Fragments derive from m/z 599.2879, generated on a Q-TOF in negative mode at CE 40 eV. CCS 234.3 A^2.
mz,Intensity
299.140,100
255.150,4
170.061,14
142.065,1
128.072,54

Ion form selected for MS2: [2M-H]-. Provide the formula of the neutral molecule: C17H20N2O3. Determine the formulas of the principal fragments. 299.140 C17H19N2O3-; 255.150 C16H19N2O-; 170.061 C11H8NO-; 128.072 C6H10NO2-. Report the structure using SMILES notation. C1C(C(=O)O)CCCN1C(=O)Cc1c[nH]c2c(C)cccc12. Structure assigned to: 1-[2-(7-methyl-1H-indol-3-yl)acetyl]piperidine-3-carboxylic acid.
